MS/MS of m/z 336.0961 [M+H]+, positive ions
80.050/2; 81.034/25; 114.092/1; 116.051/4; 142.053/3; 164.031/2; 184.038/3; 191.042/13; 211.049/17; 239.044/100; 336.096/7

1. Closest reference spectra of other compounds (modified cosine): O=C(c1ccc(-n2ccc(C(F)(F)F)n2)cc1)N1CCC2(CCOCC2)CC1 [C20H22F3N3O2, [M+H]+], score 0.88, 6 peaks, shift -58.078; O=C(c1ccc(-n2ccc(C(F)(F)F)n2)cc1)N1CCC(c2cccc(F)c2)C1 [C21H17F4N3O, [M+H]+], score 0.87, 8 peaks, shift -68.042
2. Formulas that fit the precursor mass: C9H21NO10S (+0.6 ppm), C16H12F3N3O2 (+2.0 ppm), C14H9N9O2 (+2.7 ppm), C13H19ClFN3O2S (+5.3 ppm), C12H19Cl2N5O2 (-8.2 ppm); 80 CHNOPSFCl formulas within 10 ppm
3. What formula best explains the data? C16H12F3N3O2
4. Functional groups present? amide, benzene ring, furan, pyrazole, trifluoromethyl
5. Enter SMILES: O=C(NCc1ccoc1)c1cccc(-n2nccc2C(F)(F)F)c1
6. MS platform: Bruker timsTOF Pro 2
7. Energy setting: 20/40/60 eV combined
8. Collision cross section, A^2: 174.3
